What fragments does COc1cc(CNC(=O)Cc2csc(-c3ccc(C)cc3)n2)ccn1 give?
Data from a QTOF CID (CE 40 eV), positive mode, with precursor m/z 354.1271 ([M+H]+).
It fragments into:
{70.995, 8} {110.060, 7}[C6H8NO+] {118.065, 16} {122.060, 10}[C7H8NO+] {139.087, 26}[C7H11N2O+] {188.053, 100}[C11H10NS+] {190.053, 7} {216.048, 13}[C12H10NOS+]
CCS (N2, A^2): 192.0
